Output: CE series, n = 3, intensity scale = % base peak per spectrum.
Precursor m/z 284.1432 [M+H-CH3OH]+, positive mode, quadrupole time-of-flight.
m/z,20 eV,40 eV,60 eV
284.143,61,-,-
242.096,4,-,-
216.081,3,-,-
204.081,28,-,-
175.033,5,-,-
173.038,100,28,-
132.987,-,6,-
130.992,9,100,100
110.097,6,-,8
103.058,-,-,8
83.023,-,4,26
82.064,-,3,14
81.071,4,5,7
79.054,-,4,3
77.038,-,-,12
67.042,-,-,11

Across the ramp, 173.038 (C6H9N2O2S+) is the base peak at the low end and 130.992 (C3H3N2O2S+) at the high end.
1. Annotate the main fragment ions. 204.081 C7H14N3O2S+; 173.038 C6H9N2O2S+; 130.992 C3H3N2O2S+; 82.064 C5H8N+; 77.038 C6H5+; 67.042 C4H5N+
2. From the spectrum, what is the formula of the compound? C14H25N3O3S
3. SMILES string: COC1CCC(N(C)S(=O)(=O)c2cnn(C(C)C)c2)CC1
